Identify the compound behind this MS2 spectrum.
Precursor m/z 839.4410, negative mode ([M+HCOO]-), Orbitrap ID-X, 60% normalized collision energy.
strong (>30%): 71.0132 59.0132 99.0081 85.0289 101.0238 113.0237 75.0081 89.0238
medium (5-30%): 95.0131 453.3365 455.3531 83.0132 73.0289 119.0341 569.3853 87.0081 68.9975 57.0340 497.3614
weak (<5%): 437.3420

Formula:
C42H66O14
Identify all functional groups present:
carboxylic acid; alcohol; glycoside
Can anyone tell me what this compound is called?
Zingibroside R1
SMILES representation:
CC1(C)CCC2(C(=O)O)CCC3(C)C(=CCC4C5(C)CCC(OC6OC(C(=O)O)C(O)C(O)C6OC6OC(CO)C(O)C(O)C6O)C(C)(C)C5CCC43C)C2C1
